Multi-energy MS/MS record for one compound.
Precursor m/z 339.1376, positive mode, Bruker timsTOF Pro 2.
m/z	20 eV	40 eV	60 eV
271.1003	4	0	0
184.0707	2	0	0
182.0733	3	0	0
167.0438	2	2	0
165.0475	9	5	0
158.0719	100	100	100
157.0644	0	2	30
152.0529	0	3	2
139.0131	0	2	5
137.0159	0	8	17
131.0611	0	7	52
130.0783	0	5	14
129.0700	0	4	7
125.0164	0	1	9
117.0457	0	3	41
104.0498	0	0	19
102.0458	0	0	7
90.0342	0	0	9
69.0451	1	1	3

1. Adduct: [M+H]+
2. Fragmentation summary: 158.0719 C9H8N3+; 157.0644 C9H7N3+; 137.0159 C8H6Cl+; 131.0611 C8H7N2+; 130.0783 C10H10+; 104.0498 C7H6N+
3. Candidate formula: C19H19ClN4
4. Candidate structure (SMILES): Clc1ccc(C2(CNC(c3cccnc3)c3ncc[nH]3)CC2)cc1
